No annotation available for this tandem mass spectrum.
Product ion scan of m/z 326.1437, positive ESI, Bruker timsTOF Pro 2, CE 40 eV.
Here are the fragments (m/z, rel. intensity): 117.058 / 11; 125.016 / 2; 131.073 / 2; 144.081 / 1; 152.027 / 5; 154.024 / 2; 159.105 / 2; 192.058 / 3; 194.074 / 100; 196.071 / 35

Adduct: [M+H]+. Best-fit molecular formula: C16H21ClFN3O. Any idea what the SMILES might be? NC(=O)C1CC(F)CN1Cc1c(Cl)cccc1N1CCCC1.
